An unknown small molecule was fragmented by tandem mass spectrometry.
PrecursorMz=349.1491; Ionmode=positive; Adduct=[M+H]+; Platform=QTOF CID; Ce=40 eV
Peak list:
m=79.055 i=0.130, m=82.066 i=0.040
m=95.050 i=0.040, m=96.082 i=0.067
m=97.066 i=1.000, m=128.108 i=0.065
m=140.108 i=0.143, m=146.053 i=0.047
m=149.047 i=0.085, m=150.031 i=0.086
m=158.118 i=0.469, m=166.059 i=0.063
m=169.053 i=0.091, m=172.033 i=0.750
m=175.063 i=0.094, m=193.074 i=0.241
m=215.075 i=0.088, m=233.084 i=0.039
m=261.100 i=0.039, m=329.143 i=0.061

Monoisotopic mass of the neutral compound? 348.1409
PRECURSOR_FORMULA: C14H20F3N4O3+
Dominant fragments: 158.118 C8H16NO2+; 140.108 C8H14NO+; 97.066 C6H9O+
Composition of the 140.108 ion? C8H14NO+
What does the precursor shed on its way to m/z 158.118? C6H4F3N3O
Based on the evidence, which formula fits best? C14H19F3N4O3
What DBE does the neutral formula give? 6
Which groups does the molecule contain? urea, morpholine, pyrazole, trifluoromethyl
Elucidated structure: Cn1cc(NC(=O)N2CCOC3(CCOCC3)C2)c(C(F)(F)F)n1
